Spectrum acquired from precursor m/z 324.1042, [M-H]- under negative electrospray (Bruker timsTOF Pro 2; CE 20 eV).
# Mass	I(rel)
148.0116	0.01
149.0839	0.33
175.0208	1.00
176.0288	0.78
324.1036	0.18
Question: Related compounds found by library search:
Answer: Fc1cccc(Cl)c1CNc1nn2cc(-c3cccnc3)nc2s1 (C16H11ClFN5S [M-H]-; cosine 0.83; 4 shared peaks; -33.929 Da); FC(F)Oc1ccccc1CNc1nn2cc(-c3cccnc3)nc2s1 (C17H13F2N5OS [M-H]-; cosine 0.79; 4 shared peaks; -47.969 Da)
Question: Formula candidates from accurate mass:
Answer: C10H18F2N5O3P (-0.2 ppm), C15H15N7S (+1.6 ppm), C12H13F2N7O2 (+4.9 ppm), C9H17ClF5N5 (+6.8 ppm), C9H20ClN7O2S (+8.3 ppm); 53 CHNOPSFCl formulas within 10 ppm
Question: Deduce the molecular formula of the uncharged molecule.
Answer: C15H15N7S
Question: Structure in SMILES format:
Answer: Cc1nn(C)cc1CNc1nn2cc(-c3cccnc3)nc2s1
Question: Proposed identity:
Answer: N-[(1,3-dimethyl-1H-pyrazol-4-yl)methyl]-6-(pyridin-3-yl)imidazo[2,1-b][1,3,4]thiadiazol-2-amine
